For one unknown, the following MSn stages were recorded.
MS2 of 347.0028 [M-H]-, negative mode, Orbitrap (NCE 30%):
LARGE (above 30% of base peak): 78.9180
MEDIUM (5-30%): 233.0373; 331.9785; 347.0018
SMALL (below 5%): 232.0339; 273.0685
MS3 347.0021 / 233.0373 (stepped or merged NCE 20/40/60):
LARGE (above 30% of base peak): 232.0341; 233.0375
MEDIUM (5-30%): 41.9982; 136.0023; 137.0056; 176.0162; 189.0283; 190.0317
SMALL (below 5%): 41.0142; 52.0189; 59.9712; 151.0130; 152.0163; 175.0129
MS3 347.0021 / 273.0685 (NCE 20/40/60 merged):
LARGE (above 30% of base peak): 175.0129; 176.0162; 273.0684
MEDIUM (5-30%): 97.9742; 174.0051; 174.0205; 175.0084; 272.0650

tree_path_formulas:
C15H12BrN2O3-, minus CH7BrO gives C14H5N2O2-
Molecular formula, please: C15H13BrN2O3
Translate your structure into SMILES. COc1cc(C=Nc2oc(C)c(C)c2C#N)cc(Br)c1O
Compound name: 2-[(3-bromo-4-hydroxy-5-methoxybenzylidene)amino]-4,5-dimethyl-3-furonitrile
